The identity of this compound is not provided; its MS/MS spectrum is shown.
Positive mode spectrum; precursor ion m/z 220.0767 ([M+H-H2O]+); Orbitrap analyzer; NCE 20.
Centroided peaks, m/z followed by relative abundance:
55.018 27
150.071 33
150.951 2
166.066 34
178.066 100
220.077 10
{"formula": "C12H12FNO3", "groups": "carboxylic acid, lactam, benzene ring, aryl fluoride", "smiles": "O=C(O)CCN1C(=O)CCc2cc(F)ccc21"}
